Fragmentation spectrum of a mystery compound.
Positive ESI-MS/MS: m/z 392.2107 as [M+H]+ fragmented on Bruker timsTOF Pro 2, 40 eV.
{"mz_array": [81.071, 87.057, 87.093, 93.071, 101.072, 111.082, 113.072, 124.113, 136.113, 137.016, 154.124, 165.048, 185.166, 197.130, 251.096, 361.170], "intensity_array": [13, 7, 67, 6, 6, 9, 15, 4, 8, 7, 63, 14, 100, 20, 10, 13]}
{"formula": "C21H30ClN3O2", "smiles": "CN1CCN(C(=O)NCC2(c3ccc(Cl)cc3)CC2)CCC12CCOCC2"}
